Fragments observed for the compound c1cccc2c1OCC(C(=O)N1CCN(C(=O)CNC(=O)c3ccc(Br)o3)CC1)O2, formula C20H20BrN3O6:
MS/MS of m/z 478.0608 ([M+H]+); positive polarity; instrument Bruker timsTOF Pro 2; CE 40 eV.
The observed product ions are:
[87.092, 12], [112.100, 11], [135.045, 26], [141.103, 16], [172.924, 75], [201.951, 67], [206.082, 19], [229.945, 9], [249.124, 100]
Collision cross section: 188.9
